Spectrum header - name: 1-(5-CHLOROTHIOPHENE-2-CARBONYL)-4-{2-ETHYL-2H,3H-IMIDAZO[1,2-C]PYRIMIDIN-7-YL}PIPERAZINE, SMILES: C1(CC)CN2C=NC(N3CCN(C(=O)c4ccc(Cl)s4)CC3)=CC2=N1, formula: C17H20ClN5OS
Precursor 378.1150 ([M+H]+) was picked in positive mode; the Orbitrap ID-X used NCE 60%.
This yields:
<peaks>
144.9510; 100 (C5H2ClOS+)
214.0090; 86 (C9H9ClNOS+)
70.0650; 23 (C4H8N+)
378.1152; 19 (C17H21ClN5OS+)
191.1292; 12 (C10H15N4+)
166.0976; 10 (C8H12N3O+)
150.0372; 4 (C8H8NS+)
55.0542; 4 (C4H7+)
177.1135; 3 (C9H13N4+)
170.9667; 3 (C7H4ClOS+)
149.0821; 3 (C7H9N4+)
42.0338; 2 (C2H4N+)
163.1108; 2
</peaks>
